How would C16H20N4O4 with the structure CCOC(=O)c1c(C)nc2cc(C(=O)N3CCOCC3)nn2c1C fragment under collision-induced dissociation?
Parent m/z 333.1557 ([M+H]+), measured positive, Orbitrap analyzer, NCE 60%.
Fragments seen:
<peaks>
1) 236.067, 100
2) 264.098, 20
3) 141.065, 15
4) 218.056, 15 (C10H8N3O3+)
5) 120.055, 7
6) 70.028, 5 (C3H4NO+)
7) 123.055, 4
8) 80.049, 3 (C5H6N+)
9) 162.066, 2 (C8H8N3O+)
10) 246.088, 2 (C12H12N3O3+)
</peaks>
